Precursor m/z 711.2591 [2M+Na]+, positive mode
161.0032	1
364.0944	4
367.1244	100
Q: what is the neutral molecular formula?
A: C16H19F3N2O3
Q: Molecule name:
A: N-cyclohexyl-2-{[2-(difluoromethoxy)-4-fluorophenyl]formamido}acetamide
Q: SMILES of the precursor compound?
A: O=C(CNC(=O)c1ccc(F)cc1OC(F)F)NC1CCCCC1
Q: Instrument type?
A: Bruker timsTOF Pro 2
Q: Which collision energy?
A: 40 eV
Q: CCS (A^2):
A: 260.6
